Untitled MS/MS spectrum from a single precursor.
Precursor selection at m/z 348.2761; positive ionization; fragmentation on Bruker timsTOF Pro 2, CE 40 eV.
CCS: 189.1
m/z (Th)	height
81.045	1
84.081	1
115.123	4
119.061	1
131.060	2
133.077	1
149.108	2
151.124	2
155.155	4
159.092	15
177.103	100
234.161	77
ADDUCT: [M+H]+
FORMULA: C19H33N5O
SMILES: N(CC(C)N1CCN(CC)CC1)C(=O)c1c[nH]nc1C1CCCCC1
